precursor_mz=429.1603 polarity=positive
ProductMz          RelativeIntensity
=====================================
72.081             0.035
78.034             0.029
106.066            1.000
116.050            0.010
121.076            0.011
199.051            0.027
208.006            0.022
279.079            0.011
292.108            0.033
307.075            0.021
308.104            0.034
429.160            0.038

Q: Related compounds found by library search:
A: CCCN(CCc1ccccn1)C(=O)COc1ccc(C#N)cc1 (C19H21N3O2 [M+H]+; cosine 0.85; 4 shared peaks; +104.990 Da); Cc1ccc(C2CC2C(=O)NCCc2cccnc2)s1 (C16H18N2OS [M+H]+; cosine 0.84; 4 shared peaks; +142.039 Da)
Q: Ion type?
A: [M+H]+
Q: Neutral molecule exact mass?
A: 428.1518
Q: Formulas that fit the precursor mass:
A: C10H27ClF2N8O4S (-0.5 ppm), C21H24N4O4S (+2.8 ppm), C16H27F6O4P (-4.9 ppm), C13H22F6N4O5 (+8.4 ppm); 202 CHNOPSFCl formulas within 10 ppm
Q: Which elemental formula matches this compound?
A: C21H24N4O4S
Q: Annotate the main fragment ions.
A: 292.108 C17H14N3O2+, 106.066 C7H8N+, 72.081 C4H10N+
Q: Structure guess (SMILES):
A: c1cccnc1CCNC(=O)c1cc(O)nc2ccc(S(=O)(=O)N(CC)CC)cc12
Q: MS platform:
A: Bruker timsTOF Pro 2
Q: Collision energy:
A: 40 eV
Q: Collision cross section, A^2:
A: 198.3
